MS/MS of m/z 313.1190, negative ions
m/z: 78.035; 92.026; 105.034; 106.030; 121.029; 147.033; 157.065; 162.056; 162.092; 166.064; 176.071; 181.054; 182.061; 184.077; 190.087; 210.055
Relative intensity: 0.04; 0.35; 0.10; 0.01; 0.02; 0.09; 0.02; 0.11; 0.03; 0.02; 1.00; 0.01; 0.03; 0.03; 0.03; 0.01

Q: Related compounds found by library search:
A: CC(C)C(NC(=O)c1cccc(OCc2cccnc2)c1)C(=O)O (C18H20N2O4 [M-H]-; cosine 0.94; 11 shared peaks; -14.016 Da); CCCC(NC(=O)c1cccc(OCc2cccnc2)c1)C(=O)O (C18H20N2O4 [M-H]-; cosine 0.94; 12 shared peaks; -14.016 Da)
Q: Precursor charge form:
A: [M-H]-
Q: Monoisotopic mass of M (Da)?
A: 314.1267
Q: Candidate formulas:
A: C17H18N2O4 (-1.2 ppm), C9H20ClFN6O3 (-2.1 ppm), C10H18N8O2S (-3.4 ppm), C9H23ClN6O2S (-9.2 ppm); 48 CHNOPSFCl formulas within 10 ppm
Q: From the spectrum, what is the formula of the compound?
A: C17H18N2O4
Q: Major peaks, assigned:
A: 176.071 C10H10NO2-, 162.056 C9H8NO2-, 92.026 C6H4O-
Q: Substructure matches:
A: carboxylic acid; amide; benzene ring; pyridine
Q: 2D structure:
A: CCC(NC(=O)c1cccc(OCc2cccnc2)c1)C(=O)O
Q: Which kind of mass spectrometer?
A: Bruker timsTOF Pro 2
Q: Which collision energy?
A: 40 eV
Q: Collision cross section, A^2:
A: 185.3
